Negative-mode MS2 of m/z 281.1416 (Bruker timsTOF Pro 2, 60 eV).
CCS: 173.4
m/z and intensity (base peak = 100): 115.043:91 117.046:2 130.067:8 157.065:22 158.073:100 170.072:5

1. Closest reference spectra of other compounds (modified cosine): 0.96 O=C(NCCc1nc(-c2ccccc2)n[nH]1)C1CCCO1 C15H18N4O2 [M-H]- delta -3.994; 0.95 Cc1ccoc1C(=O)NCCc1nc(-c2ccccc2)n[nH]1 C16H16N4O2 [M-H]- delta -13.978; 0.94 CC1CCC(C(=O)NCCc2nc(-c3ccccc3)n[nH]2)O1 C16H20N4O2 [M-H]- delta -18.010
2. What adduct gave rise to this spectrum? [M-H]-
3. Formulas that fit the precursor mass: C8H20ClFN8 (+1.9 ppm), C16H18N4O (+2.9 ppm), C14H23N2O2P (-3.0 ppm), C12H26O5S (-4.3 ppm), C15H22O5 (+7.6 ppm); 19 CHNOPSFCl formulas within 10 ppm
4. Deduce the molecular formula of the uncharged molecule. C16H18N4O
5. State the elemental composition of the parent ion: C16H17N4O-
6. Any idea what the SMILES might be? O=C(NCCc1nc(-c2ccccc2)n[nH]1)C1CC=CC1
